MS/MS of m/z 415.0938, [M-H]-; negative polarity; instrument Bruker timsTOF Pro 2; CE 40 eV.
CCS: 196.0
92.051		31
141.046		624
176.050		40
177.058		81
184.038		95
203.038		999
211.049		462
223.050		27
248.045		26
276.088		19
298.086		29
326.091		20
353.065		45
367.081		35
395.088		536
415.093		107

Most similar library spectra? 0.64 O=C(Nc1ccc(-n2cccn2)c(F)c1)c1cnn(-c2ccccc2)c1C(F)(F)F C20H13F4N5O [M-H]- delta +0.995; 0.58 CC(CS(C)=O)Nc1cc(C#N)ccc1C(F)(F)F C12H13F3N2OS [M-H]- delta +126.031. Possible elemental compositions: C19H12F4N6O (+0.5 ppm), C12H18F6N2O7 (-1.8 ppm), C32H13F (+2.3 ppm); 244 CHNOPSFCl formulas within 10 ppm. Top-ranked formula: C19H12F4N6O. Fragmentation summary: 395.088 C19H10F3N6O-, 203.038 C9H4FN4O-, 141.046 C9H5N2-. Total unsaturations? 15. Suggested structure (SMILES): O=C(Nc1ccc(-c2nc[nH]n2)cc1F)c1cnn(-c2ccccc2)c1C(F)(F)F.
